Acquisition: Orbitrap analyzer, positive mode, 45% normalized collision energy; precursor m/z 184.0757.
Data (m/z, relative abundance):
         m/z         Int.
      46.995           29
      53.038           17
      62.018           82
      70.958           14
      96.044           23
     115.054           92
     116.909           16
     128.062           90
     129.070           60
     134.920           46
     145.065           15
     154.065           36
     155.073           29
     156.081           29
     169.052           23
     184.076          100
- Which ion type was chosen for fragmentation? [M+H-H2O]+
- Formula: C12H11NO2
- Losses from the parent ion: CO (carbon monoxide) to 156.081, CH2O (formaldehyde) to 154.065
- Connectivity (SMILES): c1ccccc1-c1c(C(=O)O)ccn1C
